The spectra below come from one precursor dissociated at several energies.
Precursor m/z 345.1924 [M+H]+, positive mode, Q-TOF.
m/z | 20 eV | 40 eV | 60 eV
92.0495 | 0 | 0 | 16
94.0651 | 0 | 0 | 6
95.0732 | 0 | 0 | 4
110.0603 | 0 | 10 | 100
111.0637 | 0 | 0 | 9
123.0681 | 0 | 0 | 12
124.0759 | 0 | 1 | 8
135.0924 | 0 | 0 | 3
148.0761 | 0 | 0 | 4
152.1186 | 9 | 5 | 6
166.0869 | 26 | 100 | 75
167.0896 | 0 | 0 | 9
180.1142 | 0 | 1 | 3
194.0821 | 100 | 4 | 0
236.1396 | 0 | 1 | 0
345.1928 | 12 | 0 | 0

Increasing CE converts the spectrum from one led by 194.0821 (C10H12NO3+) to one led by 110.0603 (C6H8NO+).
{"fragments": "194.0821 C10H12NO3+, 166.0869 C9H12NO2+, 110.0603 C6H8NO+, 92.0495 C6H6N+", "formula": "C18H24N4O3", "smiles": "Cc1ccn(CC(C)(O)C(=O)N2CCC(c3c[nH]cn3)CC2)c(=O)c1"}
